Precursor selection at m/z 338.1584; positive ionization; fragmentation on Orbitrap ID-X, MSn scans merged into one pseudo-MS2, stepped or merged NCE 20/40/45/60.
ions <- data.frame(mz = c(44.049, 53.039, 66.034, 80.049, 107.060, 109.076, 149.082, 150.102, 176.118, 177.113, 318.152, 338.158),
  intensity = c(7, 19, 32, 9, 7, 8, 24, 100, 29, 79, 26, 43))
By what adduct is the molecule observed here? [M+H]+
State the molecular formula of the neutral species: C16H18F3N5
Major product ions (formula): 318.152 C16H18F2N5+, 177.113 C9H13N4+, 176.118 C10H14N3+, 150.102 C8H12N3+, 109.076 C6H9N2+, 80.049 C5H6N+, 66.034 C4H4N+, 53.039 C4H5+
Which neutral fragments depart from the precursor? FH (hydrogen fluoride) to 318.152
Substructure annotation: pyridine, piperazine, pyrimidine, trifluoromethyl
Predicted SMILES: Cc1ncnc(N2CCN(c3ccc(C(F)(F)F)nc3)CC2)c1C
